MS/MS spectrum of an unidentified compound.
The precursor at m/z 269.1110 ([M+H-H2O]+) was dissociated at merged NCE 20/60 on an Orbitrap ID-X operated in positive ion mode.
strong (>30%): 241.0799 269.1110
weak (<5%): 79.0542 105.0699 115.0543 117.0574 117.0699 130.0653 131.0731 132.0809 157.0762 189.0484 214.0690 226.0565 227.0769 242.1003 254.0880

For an [M+H-H2O]+ ion, the uncharged species has mass 269.1110 + 17.0033 = 286.1143 Da.
Even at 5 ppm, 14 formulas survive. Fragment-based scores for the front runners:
C16H18N2OS +1.1 ppm, 100%
C15H20ClFO2 +2.5 ppm, 78%
C13H19FN2O2S -2.9 ppm, 96%
Formula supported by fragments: C16H18N2OS, +1.1 ppm, RDBE 9.
Which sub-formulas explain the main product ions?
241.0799 C14H13N2S+, loss of ethylene (C2H4)
79.0542 C6H7+, loss of C10H10N2S
The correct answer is pifithrin, C16H18N2OS, SMILES Cc1ccc(C(=O)Cn2c3c(sc2=N)CCCC3)cc1.
Structural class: Organic oxygen compounds > Organooxygen compounds > Carbonyl compounds
